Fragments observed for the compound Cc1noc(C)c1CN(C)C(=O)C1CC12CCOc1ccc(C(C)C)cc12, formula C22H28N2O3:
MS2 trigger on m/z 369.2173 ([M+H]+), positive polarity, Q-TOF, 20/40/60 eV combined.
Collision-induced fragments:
strong (>30%): 187.0759 [C12H11O2+]
medium (5-30%): 229.1228 [C15H17O2+] 110.0606 [C6H8NO+] 369.2179 [C22H29N2O3+] 159.0809 [C11H11O+] 260.1646 [C16H22NO2+] 259.1572 [C16H21NO2+] 141.0704 [C11H9+] 169.0656 [C12H9O+] 68.0501 [C4H6N+]
weak (<5%): 144.0574 [C10H8O+]
Collision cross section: 190.5
